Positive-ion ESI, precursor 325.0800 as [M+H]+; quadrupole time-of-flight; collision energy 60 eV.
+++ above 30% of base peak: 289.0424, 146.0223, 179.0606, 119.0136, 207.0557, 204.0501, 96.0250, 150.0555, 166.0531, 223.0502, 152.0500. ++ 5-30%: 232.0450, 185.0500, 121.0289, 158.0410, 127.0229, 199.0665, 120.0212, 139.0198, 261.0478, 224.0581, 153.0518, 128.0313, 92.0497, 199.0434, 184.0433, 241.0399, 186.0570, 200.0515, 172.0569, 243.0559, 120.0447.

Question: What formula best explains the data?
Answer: C15H11F3N2O3
Question: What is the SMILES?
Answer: CN(C(=O)c1cccnc1C(F)(F)F)c1ccc2c(c1)OCO2
